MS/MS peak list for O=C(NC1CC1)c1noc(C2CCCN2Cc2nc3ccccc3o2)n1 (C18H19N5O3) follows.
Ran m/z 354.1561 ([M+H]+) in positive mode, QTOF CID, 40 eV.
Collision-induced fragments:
TALL | 82.0652 [C5H8N+] 132.0449 [C8H6NO+] 201.1030 [C12H13N2O+]
SHORT | 104.0497 [C7H6N+] 120.0447 [C7H6NO+]
CCS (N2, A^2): 182.6
